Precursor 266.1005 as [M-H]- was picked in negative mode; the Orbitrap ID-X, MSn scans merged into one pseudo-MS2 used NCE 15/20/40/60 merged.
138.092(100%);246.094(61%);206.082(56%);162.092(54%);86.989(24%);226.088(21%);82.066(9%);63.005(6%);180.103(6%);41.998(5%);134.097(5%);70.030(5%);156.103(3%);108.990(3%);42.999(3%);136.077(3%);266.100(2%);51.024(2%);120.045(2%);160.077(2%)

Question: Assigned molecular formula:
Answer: C11H16F3NO3
Question: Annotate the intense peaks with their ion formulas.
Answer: 246.094 C11H14F2NO3-, 226.088 C11H13FNO3-, 206.082 C11H12NO3-, 180.103 C10H14NO2-, 162.092 C10H12NO-, 138.092 C8H12NO-, 82.066 C5H8N-, 63.005 C2HF2-
Question: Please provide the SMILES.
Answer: O=C(O)CCC1CCCN(C(=O)CC(F)(F)F)C1
